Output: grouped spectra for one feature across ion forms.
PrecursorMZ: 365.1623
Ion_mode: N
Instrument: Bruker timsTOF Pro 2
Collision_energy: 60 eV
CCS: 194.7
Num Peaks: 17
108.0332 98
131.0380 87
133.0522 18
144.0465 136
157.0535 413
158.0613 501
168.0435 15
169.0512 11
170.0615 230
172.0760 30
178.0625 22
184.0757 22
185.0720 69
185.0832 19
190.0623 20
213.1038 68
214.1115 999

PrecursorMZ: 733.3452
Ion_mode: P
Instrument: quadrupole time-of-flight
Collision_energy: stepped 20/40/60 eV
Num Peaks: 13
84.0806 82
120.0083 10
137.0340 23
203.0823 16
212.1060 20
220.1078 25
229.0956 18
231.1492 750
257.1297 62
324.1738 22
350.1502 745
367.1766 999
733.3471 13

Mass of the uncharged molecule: 366.1696 from 365.1623 as [M-H]-; 366.1690 from 733.3452 as [2M+H]+.
FORMULA	C20H22N4O3
FRAGMENTS	from the [2M+H]+ precursor, 367.1766 C20H23N4O3+, 350.1502 C20H20N3O3+, 257.1297 C15H17N2O2+, 231.1492 C14H19N2O+, 84.0806 C5H10N+
SMILES	COc1ccc2[nH]cc(C3CCN(C(=O)c4cc(C(N)=O)c[nH]4)CC3)c2c1
